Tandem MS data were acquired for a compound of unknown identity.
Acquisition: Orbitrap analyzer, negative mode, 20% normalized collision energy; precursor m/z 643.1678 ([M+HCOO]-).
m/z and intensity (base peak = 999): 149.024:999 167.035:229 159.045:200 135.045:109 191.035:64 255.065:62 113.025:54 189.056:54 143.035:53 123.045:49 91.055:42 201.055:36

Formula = C30H30O13
Np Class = Shikimates and Phenylpropanoids / Phenylethanoids (C6-C2) / Phenylethanoids
Groups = ester; ketone; alcohol; glycoside; benzene ring
Smiles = O=C1C=CC(O)(CC(=O)OCC2OC(OC(=O)CC3(O)C=CC(=O)C=C3)C(OC(=O)Cc3ccccc3)C(O)C2O)C=C1
Name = Jacaglabroside b
Reported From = Jacaranda glabra
